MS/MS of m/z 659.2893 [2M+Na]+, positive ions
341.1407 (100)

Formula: C16H19FN4O2
Instrument: Bruker timsTOF Pro 2
Collision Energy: stepped 20/40/60 eV
Ccs: 252.8
